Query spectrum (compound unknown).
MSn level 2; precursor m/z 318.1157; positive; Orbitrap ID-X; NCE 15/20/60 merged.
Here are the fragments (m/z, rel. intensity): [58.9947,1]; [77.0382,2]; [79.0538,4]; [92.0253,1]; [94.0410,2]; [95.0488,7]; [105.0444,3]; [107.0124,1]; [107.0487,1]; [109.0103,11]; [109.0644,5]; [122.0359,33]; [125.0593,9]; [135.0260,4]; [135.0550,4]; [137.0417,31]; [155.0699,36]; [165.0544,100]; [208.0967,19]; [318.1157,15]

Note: [M+H]+ assumed; M = 318.1157 - 1.0073 = 317.1084 Da.
Filtering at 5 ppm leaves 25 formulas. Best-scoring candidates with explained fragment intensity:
C17H19NO3S -0.4 ppm, 98%
C8H21FN5O3PS -0.8 ppm, 79%
C14H17F2NO5 +3.0 ppm, 80%
C14H20FNO4S -4.0 ppm, 98%
C10H16FN7O2S +4.4 ppm, 87%
Tie-break: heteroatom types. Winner C17H19NO3S (-0.4 ppm, RDBE 9); runner-up C14H20FNO4S needs more element kinds.
Candidate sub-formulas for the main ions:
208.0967 C11H14NO3+, loss of C6H6S
165.0544 C9H9O3+, loss of C8H11NS
137.0417 C8H9S+, loss of C9H11NO3
125.0593 C7H9O2+, loss of C10H11NOS
122.0359 C7H6O2+, loss of C10H14NOS
109.0103 C6H5S+, loss of C11H15NO3
95.0488 C6H7O+, loss of C11H13NO2S
Fragment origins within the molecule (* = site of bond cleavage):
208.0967 *CCNC(=O)c1cc(OC)cc(OC)c1
165.0544 *C(=O)c1cc(OC)cc(OC)c1
137.0417 *CCSc1ccccc1
109.0103 *Sc1ccccc1
On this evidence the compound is 3,5-dimethoxy-N-[2-(phenylsulfanyl)ethyl]benzamide (C17H19NO3S), SMILES COc1cc(OC)cc(C(=O)NCCSc2ccccc2)c1.
